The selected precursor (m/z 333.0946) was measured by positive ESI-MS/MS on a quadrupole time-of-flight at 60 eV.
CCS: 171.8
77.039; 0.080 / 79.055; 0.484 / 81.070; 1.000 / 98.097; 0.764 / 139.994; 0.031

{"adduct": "[M+H]+", "formula": "C13H20N2O4S2", "precursor_ion": "C13H21N2O4S2+", "fragments": "139.994 C6H4O2S+, 98.097 C6H12N+, 81.070 C6H9+, 79.055 C6H7+, 77.039 C6H5+", "name": "methyl 3-{[1-(aminomethyl)cyclopentyl]sulfamoyl}-4-methylthiophene-2-carboxylate", "smiles": "COC(=O)c1scc(C)c1S(=O)(=O)NC1(CN)CCCC1"}
